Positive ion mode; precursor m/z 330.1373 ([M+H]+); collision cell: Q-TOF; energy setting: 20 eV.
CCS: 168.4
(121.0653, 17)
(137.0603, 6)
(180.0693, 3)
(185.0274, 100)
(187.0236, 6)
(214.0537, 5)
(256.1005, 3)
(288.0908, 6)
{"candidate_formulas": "C15H23NO5S (+1.0 ppm), C11H23NO10 (-6.6 ppm), C11H19N7O3S (+9.2 ppm); 44 CHNOPSFCl formulas within 10 ppm", "formula": "C15H23NO5S", "fragments": "288.0908 C12H18NO5S+; 214.0537 C9H12NO3S+; 185.0274 C8H9O3S+; 121.0653 C8H9O+", "groups": "ester; methoxy; sulfonamide; benzene ring", "smiles": "N(CC(=O)OCC)(C(C)C)S(=O)(=O)c1ccc(OC)cc1C"}
